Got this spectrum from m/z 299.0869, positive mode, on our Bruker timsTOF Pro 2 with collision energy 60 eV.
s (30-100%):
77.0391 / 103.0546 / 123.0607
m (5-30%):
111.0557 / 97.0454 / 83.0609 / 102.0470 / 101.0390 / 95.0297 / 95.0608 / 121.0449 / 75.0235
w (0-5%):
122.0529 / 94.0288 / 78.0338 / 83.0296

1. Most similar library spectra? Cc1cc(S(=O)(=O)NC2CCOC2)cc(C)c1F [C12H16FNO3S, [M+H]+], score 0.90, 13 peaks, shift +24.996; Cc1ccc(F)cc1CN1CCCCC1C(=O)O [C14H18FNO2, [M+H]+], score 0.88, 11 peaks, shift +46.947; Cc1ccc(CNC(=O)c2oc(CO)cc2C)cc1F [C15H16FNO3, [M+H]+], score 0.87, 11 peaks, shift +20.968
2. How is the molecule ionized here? [M+H]+
3. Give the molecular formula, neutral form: C13H15FN2O3S
4. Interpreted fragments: 123.0607 C8H8F+; 103.0546 C8H7+; 77.0391 C6H5+
5. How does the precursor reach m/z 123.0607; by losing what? C5H8N2O3S
6. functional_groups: sulfonamide; benzene ring; aryl fluoride
7. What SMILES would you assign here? Cc1cc(S(=O)(=O)NCCc2cnoc2)cc(C)c1F
